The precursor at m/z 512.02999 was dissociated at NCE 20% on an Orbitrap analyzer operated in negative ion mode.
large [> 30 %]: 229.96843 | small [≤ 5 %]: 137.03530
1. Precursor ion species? [M-H]-
2. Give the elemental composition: C21H15ClF3N3O5S
3. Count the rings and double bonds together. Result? 14
4. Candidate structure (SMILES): CCOC(=O)c1c(Nc2ccccc2C(F)(F)F)sc(C(=O)c2ccc(Cl)c([N+](=O)[O-])c2)c1N
